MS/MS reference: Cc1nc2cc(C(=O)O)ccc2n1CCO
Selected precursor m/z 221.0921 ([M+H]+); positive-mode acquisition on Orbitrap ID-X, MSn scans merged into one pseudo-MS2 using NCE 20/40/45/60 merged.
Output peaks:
# mass/charge	rel_int %
45.0334	5
63.0228	15
65.0385	55
90.0337	6
92.0494	38
104.0494	4
131.0603	24
132.0681	2
133.0759	99
159.0552	3
177.0659	100
221.0921	82
